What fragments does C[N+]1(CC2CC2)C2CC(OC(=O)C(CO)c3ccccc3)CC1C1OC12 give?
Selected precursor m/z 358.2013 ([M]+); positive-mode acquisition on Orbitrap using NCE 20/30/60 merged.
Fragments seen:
high (over 30%): m/z 358.2013; 210.1490; 156.1018; 138.0912; 122.0962; 121.0646; 103.0540; 55.0541
